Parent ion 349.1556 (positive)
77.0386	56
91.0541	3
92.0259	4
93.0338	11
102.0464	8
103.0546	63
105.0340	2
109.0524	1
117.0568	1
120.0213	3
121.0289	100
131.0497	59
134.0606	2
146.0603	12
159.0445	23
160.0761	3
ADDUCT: [M+H]+
FORMULA: C21H20N2O3
PRECURSOR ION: C21H21N2O3+
SMILES: C#CCOc1ccc(C(=O)N2CC3CC(C2)c2cccc(=O)n2C3)cc1
INSTRUMENT: Bruker timsTOF Pro 2
COLLISION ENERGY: 60 eV
CCS: 182.6
